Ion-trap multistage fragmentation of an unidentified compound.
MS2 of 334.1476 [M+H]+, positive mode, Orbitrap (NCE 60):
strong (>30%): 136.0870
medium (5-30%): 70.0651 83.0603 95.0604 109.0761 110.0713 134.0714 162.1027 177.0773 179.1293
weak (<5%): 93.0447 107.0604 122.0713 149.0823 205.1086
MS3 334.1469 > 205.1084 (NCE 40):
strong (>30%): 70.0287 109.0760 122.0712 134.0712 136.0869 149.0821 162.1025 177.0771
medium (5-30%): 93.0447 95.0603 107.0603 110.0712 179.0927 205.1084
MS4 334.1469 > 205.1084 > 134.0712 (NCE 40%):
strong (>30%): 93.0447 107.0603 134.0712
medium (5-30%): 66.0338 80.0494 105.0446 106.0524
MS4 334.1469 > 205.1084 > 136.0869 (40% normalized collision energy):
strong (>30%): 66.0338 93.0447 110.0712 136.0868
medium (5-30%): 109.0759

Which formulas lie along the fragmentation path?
C16H18F2N5O+ -(C6H5F2N)-> C10H13N4O+ -(C3H5NO)-> C7H8N3+
C16H18F2N5O+ -(C6H5F2N)-> C10H13N4O+ -(C3H3NO)-> C7H10N3+
- State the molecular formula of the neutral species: C16H17F2N5O
- Proposed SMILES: Cc1ccc(N2CCN(C(=O)Nc3cc(F)cc(F)c3)CC2)nn1
